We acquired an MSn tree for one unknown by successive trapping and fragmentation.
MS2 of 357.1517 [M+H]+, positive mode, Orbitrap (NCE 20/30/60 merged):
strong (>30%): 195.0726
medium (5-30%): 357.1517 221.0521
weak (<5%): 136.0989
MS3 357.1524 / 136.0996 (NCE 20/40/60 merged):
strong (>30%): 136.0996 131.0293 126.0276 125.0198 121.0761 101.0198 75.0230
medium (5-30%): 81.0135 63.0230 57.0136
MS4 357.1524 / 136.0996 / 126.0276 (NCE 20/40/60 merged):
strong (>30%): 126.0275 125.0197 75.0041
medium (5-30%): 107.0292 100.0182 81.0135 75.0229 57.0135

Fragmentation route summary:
C19H19F2N4O+, minus C11H7F2N2O gives C8H12N2+
{"formula": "C19H18F2N4O", "smiles": "Cc1cc(NC(=O)Nc2ccc(N(C)C)cc2)c2cc(F)cc(F)c2n1"}
